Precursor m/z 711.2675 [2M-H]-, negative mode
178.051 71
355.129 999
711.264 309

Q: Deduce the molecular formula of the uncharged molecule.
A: C19H20N2O5
Q: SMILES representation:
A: CCc1ccccc1N1CC(C(=O)NCc2ccc(C(=O)O)o2)CC1=O
Q: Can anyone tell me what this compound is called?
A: 5-({[1-(2-ethylphenyl)-5-oxopyrrolidin-3-yl]formamido}methyl)furan-2-carboxylic acid
Q: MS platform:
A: Bruker timsTOF Pro 2
Q: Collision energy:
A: 20 eV
Q: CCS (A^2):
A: 262.6
